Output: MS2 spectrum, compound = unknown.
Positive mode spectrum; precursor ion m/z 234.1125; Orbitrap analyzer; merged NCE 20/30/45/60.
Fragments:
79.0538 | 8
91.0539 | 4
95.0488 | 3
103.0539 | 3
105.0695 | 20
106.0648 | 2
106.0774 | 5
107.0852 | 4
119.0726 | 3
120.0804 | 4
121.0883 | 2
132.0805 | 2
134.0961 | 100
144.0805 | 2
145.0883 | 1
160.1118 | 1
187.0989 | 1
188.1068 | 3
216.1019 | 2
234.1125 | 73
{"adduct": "[M+H]+", "neutral_mass": "233.1052", "formula": "C13H15NO3", "smiles": "Cc1cccc(N2CC(C(=O)O)CC2=O)c1C"}
